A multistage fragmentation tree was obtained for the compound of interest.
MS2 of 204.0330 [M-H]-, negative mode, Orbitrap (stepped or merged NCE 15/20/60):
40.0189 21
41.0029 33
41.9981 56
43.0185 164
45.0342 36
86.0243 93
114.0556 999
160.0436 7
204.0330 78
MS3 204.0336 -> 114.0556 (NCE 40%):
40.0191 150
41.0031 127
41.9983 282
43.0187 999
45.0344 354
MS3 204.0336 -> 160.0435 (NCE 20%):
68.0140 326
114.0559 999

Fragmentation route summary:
C7H10NO4S- -(C2H2O2S)-> C5H8NO2-
C7H10NO4S- -(CO2)-> C6H10NO2S-
formula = C7H11NO4S
smiles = C1(C(=O)O)CSCN1C(=O)OCC
name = Telmesteine
